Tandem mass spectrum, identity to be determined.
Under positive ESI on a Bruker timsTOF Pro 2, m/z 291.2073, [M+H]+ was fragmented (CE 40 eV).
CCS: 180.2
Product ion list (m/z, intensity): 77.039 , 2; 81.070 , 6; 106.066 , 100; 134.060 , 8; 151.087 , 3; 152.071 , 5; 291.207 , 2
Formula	C17H26N2O2
Rdbe	6
Smiles	O=C(CCc1ccncc1)NC(CO)CC1CCCCC1
